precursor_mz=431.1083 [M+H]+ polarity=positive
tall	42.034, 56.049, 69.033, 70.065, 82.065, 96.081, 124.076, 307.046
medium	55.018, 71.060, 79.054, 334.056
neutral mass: 430.1008
candidate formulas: C21H17ClF2N4O2 (+0.5 ppm), C24H16ClFN4O (+3.2 ppm), C13H24ClFN6O3S2 (-3.2 ppm); 149 CHNOPSFCl formulas within 5 ppm
formula: C21H17ClF2N4O2
fragments: 124.076 C7H10NO+; 96.081 C6H10N+; 82.065 C5H8N+; 70.065 C4H8N+; 56.049 C3H6N+
smiles: Oc1cccc(F)c1-c1c(Cl)cc2c(N3CCN(C(=O)C=C)CC3)ncnc2c1F
instrument: Orbitrap ID-X
collision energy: 60% (normalized)
